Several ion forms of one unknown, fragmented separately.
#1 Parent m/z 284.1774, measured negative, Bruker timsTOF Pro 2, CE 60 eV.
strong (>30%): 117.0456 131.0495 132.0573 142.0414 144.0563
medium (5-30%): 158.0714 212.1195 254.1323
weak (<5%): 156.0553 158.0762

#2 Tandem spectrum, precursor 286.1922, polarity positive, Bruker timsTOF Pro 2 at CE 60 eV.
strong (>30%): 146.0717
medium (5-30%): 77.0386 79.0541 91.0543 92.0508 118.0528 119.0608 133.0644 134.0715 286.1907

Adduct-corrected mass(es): 285.1847 from 284.1774 as [M-H]-, 285.1849 from 286.1922 as [M+H]+.
- Suggest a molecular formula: C17H23N3O
- Assign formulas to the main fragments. from the [M-H]- precursor, 158.0714 C9H8N3-; 144.0563 C8H6N3-; 142.0414 C8H4N3-; 132.0573 C7H6N3-; 117.0456 C7H5N2-
- Deduced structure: OC1CCC2(CC1)CCN(c1nc3ccccc3[nH]1)CC2
